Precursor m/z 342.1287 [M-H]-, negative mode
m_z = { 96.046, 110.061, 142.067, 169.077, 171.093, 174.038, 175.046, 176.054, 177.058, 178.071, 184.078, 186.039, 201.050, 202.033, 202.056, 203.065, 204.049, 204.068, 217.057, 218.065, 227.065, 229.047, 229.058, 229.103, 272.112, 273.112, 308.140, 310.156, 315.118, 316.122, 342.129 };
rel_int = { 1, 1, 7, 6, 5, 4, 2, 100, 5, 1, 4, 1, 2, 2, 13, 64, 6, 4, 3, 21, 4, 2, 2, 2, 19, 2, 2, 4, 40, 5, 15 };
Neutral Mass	343.1354
Formula	C18H21N3O2S
Fragments	315.118 C17H19N2O2S-; 272.112 C16H18NOS-; 227.065 C13H11N2S-; 203.065 C11H11N2S-; 202.056 C11H10N2S-; 176.054 C10H10NS-; 174.038 C10H8NS-
Smiles	N1C(=O)CCCC1CC(=O)Nc1nc2c3c(ccc2s1)CCCC3
Instrument	Bruker timsTOF Pro 2
Collision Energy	40 eV
Ccs	187.6
